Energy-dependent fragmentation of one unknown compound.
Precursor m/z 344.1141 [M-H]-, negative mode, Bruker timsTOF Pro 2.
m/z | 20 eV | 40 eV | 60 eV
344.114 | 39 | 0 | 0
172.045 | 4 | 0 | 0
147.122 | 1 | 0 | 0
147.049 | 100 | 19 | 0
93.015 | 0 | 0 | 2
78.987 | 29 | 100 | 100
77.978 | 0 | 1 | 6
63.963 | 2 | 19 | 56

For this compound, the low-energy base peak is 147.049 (C6H11O2S-) and the high-energy base peak is 78.987 (CH3O2S-).
FRAGMENTS: 147.049 C6H11O2S-, 78.987 CH3O2S-, 63.963 O2S-
FORMULA: C16H21F2NO3S
SMILES: CCC(NC(=O)CS(=O)(=O)C1CCCC1)c1cc(F)ccc1F
